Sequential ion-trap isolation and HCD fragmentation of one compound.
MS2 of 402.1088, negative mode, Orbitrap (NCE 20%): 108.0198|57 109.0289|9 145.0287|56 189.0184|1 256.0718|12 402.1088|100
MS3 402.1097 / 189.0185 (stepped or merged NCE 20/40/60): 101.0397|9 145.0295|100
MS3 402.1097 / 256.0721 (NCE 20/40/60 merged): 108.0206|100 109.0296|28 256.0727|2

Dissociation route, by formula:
C22H16N3O5-, minus C9H6O2 gives C13H10N3O3-
ADDUCT	[M-H]-
FORMULA	C22H17N3O5
SMILES	O=C(Nc1cnn(CC2COc3ccccc3O2)c1)c1cc(=O)c2ccccc2o1
